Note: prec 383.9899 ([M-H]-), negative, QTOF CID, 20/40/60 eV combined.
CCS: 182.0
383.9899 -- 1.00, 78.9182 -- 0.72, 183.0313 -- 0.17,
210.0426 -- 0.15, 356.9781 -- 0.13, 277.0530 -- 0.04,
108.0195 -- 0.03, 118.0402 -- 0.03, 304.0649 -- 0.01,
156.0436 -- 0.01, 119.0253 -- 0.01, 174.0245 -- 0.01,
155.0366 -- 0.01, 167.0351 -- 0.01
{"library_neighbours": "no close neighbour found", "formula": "C16H9BrFN5O", "smiles": "N#Cc1cccnc1-n1cc(NC(=O)c2ccc(F)cc2Br)cn1"}
